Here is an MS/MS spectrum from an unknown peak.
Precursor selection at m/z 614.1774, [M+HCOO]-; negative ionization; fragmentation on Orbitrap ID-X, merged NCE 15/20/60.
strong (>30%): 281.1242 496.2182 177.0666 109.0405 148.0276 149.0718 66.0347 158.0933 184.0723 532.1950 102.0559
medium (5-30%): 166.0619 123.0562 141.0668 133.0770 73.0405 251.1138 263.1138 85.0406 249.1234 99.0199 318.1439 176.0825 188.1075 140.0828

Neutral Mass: 569.1808
Formula: C25H33Cl2N5O6
Class: Peptidomimetics / Hybrid peptides
Np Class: Amino acids and Peptides > Oligopeptides > Cyclic peptides
Smiles: CCC1NC(=O)C2C(Cl)C(Cl)CN2C(=O)C(CC)NC(=O)CC(c2ccccc2)NC(=O)C(CO)NC1=O
Name: actinc
Main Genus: Aster
